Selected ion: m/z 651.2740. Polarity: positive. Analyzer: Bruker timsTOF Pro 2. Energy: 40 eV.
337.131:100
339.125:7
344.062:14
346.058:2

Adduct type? [2M+Na]+. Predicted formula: C13H22N4O3S.
